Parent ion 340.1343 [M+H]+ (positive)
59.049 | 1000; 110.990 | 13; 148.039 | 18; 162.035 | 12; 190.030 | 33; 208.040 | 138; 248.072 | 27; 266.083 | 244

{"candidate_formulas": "C20H18FNO3 (-0.1 ppm), C17H23Cl2N3 (+0.4 ppm), C18H20F3NS (+0.5 ppm); 30 CHNOPSFCl formulas within 5 ppm", "formula": "C20H18FNO3", "smiles": "COCCn1cc(C(=O)c2ccc(C)cc2)c(=O)c2cc(F)ccc21", "instrument": "Orbitrap ID-X", "collision_energy": "NCE 60%"}
